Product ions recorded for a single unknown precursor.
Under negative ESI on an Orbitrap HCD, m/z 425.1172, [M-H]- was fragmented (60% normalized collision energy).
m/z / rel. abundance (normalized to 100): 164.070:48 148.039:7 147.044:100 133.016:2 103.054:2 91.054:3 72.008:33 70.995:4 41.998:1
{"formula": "C22H22N2O5S", "smiles": "COc1ccc(-c2nc(CC(=O)NC(Cc3ccccc3)C(=O)O)cs2)cc1OC"}
